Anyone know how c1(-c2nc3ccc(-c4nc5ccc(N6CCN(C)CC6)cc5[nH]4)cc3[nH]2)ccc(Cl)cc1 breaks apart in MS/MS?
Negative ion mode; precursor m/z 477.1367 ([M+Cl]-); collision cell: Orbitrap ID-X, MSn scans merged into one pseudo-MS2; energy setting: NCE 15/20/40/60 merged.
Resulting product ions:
strong (>30%): 441.1585 [C25H22ClN6-] 382.0852 [C22H13ClN5-]
medium (5-30%): 370.0838 357.0769 [C20H12ClN5-]
